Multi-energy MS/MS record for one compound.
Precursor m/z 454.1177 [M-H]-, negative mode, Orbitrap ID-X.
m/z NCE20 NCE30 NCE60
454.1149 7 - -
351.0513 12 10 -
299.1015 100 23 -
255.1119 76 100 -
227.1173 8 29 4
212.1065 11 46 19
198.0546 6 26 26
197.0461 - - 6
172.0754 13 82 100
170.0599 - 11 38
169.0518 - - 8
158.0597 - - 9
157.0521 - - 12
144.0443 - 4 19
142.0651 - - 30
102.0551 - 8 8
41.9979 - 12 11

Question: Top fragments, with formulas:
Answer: 41.9979 CNO-
Question: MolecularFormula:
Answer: C23H22ClN3O5
Question: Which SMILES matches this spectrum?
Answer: CCC(NC(=O)C(Cc1cc(=O)[nH]c2ccccc12)NC(=O)c1ccc(Cl)cc1)C(=O)O
